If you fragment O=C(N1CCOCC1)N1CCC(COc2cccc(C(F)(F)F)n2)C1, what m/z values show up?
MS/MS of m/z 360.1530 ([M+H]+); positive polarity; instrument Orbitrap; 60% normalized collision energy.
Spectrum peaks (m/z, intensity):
42.034 | 37 C2H4N+; 67.054 | 278 C5H7+; 70.029 | 530 C3H4NO+; 82.065 | 24 C5H8N+; 110.060 | 148 C6H8NO+; 114.055 | 1000 C5H8NO2+
124.039 | 55 C6H6NO2+; 162.036 | 24; 164.032 | 125 C6H5F3NO+; 176.032 | 29 C7H5F3NO+; 197.128 | 23 C10H17N2O2+; 273.085 | 28 C12H12F3N2O2+
